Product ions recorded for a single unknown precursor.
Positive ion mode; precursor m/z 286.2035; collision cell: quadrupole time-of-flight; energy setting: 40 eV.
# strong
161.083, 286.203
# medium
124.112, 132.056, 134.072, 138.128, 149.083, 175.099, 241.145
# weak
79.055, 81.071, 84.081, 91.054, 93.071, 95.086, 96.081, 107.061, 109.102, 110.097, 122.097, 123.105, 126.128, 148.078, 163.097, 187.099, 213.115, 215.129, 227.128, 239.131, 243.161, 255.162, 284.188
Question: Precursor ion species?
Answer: [M+H]+
Question: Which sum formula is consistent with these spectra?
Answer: C16H23N5
Question: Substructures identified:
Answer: tertiary amine, aniline nitrogen, piperidine, pyrrolidine, pyrimidine
Question: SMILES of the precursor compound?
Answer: Cc1nc(N2CCC3(CCCN(C)C3)C2)c2cc[nH]c2n1
